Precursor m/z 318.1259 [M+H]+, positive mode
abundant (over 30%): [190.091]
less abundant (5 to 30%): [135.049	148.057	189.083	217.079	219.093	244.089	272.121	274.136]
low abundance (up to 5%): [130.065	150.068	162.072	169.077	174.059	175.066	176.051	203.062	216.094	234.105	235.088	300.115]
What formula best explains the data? C16H16FN3O3. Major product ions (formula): 244.089 C13H11FN3O+, 217.079 C12H10FN2O+, 190.091 C11H11FN2+. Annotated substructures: carboxylic acid, amide, benzene ring, pyrazole, aryl fluoride. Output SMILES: Cc1cc(C)n(-c2ccc(C(=O)NC3(C(=O)O)CC3)cc2F)n1. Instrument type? Bruker timsTOF Pro 2. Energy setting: 40 eV. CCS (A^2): 179.9.
